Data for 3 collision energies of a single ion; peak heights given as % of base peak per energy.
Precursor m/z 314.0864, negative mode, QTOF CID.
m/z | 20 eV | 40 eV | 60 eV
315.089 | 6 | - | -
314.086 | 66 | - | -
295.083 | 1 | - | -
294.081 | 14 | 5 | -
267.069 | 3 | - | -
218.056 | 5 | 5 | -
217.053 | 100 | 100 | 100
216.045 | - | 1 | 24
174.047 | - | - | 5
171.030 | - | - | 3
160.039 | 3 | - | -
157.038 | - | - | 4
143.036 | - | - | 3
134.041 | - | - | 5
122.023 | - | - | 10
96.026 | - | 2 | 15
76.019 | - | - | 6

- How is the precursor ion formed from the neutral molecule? [M-H]-
- Annotate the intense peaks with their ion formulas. 294.081 C15H9FN5O-, 217.053 C10H6FN4O-, 122.023 C4H2N4O-, 96.026 C5H3FN-
- What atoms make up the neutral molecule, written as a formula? C15H11F2N5O
- Enter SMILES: O=C(Nc1nnc(Cc2ccc(F)cc2)[nH]1)c1ccncc1F
